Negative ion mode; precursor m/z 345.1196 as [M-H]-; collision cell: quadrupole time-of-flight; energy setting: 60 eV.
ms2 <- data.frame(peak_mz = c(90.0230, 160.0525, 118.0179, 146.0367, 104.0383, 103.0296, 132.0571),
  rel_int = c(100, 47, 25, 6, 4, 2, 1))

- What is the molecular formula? C17H19FN4OS
- Looking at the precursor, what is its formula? C17H18FN4OS-
- What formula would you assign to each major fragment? 160.0525 C8H6N3O-, 146.0367 C7H4N3O-, 118.0179 C6H2N2O-, 104.0383 C6H4N2-
- Predicted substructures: amide, tertiary amine, nitrile, pyrrolidine, thiophene
- What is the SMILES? c1(CN2CC(F)CC2CN(C)C(=O)c2c[nH]c(C#N)c2)cccs1
